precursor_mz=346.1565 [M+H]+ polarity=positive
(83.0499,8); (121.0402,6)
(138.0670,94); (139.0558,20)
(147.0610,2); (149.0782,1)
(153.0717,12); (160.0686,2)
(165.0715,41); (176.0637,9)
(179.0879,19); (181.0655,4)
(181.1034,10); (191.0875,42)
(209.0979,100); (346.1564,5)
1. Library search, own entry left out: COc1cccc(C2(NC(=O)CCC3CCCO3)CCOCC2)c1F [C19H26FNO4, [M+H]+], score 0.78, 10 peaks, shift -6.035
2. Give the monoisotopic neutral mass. 345.1489
3. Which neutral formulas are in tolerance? C18H20FN3O3 (+1.0 ppm), C13H21ClFN7O (+3.5 ppm), C9H25FN7O2PS (-5.8 ppm), C13H29ClNO5P (+5.9 ppm), C10H25ClFN7OS (-6.3 ppm); 56 CHNOPSFCl formulas within 10 ppm
4. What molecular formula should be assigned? C18H20FN3O3
5. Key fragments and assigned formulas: 209.0979 C12H14FO2+, 191.0875 C12H12FO+, 181.1034 C11H14FO+, 179.0879 C11H12FO+, 165.0715 C10H10FO+, 153.0717 C9H10FO+, 139.0558 C8H8FO+, 83.0499 C5H7O+
6. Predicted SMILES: COc1cccc(C2(NC(=O)c3ccc(C)nn3)CCOCC2)c1F
7. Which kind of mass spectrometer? Bruker timsTOF Pro 2
8. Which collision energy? 20 eV
9. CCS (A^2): 188.5
